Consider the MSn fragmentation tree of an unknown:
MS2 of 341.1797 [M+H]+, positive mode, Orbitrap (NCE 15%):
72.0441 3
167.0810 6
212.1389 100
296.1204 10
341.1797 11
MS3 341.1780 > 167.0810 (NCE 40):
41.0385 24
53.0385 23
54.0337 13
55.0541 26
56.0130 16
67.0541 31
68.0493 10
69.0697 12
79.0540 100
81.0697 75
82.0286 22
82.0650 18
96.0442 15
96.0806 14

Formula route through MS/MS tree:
C16H23F2N4O2+ -(C8H12F2N2)-> C8H11N2O2+
FORMULA	C16H22F2N4O2
SMILES	CN(C)C(=O)N1CCC(CNC(=O)Nc2c(F)cccc2F)CC1
